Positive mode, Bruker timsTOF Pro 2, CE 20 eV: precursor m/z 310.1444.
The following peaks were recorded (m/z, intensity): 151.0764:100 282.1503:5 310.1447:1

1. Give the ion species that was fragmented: [M+H-NH3]+
2. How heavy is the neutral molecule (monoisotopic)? 326.1630
3. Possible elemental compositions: C12H28ClN4O2P (-0.5 ppm), C10H24FN6O3P (+1.6 ppm), C19H22N2O3 (+1.9 ppm); 39 CHNOPSFCl formulas within 10 ppm
4. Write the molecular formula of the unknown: C19H22N2O3
5. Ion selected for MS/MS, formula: C19H20NO3+
6. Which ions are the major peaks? 282.1503 C18H20NO2+, 151.0764 C9H11O2+
7. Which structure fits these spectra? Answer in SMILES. Cc1oc(C(C)C)cc1C(=O)N1Cc2ccccc2CC1C(N)=O
